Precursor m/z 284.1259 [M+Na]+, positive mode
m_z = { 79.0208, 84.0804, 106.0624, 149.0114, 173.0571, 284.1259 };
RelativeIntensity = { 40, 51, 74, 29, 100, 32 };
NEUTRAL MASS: 261.1365
CANDIDATE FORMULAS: C15H19NO3 (+0.7 ppm), C8H19N7OS (-1.9 ppm), C9H20N5O2P (+4.7 ppm); 6 CHNOPSFCl formulas within 5 ppm
FORMULA: C15H19NO3
PRECURSOR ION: C15H19NNaO3+
NAME: 1-(3,5-DIMETHYLBENZOYL)PIPERIDINE-2-CARBOXYLIC ACID
SMILES: Cc1cc(C)cc(C(=O)N2CCCCC2C(=O)O)c1
INSTRUMENT: Orbitrap ID-X
COLLISION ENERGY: 30% (normalized)
